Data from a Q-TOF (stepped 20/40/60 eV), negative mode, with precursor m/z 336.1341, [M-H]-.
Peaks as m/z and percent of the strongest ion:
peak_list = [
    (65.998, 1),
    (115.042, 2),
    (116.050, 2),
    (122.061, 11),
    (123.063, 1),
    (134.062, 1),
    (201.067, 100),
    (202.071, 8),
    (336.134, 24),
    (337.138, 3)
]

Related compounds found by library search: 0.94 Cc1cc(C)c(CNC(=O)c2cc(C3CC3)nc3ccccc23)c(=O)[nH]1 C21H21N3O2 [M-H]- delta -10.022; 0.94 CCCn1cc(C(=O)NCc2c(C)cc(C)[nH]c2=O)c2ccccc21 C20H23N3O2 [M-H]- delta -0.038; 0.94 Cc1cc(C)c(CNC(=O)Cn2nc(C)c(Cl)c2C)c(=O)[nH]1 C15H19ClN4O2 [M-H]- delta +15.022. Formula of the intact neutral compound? C19H19N3O3. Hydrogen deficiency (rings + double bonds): 12. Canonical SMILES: Cc1cc(C)c(CNC(=O)c2c(-c3ccccc3)noc2C)c(=O)[nH]1.
